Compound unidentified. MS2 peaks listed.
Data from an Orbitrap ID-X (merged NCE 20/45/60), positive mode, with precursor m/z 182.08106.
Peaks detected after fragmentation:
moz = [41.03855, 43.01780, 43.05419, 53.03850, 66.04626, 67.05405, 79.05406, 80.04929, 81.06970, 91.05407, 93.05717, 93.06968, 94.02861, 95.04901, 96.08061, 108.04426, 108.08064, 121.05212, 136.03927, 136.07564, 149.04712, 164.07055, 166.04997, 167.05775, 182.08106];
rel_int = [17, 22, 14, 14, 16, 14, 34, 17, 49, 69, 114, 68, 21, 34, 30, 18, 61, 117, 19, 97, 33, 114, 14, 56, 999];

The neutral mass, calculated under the [M+H]+ assumption, is 182.08106 - 1.0073 = 181.0738 Da.
My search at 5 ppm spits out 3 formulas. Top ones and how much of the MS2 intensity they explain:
C7H13F2NS +0.6 ppm, 21%
C9H11NO3 -0.6 ppm, 100%
C4H12ClN5O +4.1 ppm, 5%
The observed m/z 121.05212 matches C7H7NO+, which is contained in C9H11NO3 and absent from C7H13F2NS.
Best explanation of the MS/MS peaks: C9H11NO3 (-0.6 ppm, RDBE 5).
Taking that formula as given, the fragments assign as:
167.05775 C8H9NO3+, loss of a methyl radical (CH3)
164.07055 C9H10NO2+, loss of water (H2O)
149.04712 C8H7NO2+, loss of CH5O
136.07564 C8H10NO+, loss of formic acid (or H2O + CO) (CH2O2)
121.05212 C7H7NO+, loss of C2H5O2
108.08064 C7H10N+, loss of C2H2O3
93.05717 C6H7N+, loss of C3H5O3
Verdict: C(=O)(O)c1ccc(C(C)C)[nH]c1=O (formula C9H11NO3).
